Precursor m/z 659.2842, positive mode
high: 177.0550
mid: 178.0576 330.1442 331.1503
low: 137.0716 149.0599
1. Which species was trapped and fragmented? [2M+H]+
2. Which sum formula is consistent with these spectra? C17H19N3O4
3. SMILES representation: c1c(CCC)n[nH]c1C(=O)NC(C(=O)O)c1ccc2c(c1)CCO2
4. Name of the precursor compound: 2-(2,3-dihydro-1-benzofuran-5-yl)-2-[(3-propyl-1H-pyrazol-5-yl)formamido]acetic acid
5. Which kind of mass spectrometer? Bruker timsTOF Pro 2
6. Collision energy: stepped 20/40/60 eV
7. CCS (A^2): 273.3
